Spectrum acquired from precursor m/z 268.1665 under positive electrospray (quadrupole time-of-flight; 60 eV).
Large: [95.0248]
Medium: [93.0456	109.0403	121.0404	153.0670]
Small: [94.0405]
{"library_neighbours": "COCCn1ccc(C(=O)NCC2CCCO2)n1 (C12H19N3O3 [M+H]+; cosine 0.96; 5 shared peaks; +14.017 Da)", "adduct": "[M+H]+", "neutral_mass": "267.1583", "formula": "C13H21N3O3", "fragments": "153.0670 C7H9N2O2+, 121.0404 C6H5N2O+, 109.0403 C5H5N2O+, 95.0248 C4H3N2O+, 93.0456 C5H5N2+", "smiles": "C1OCCN(C(=O)c2ccn(CCOC)n2)CC1C"}
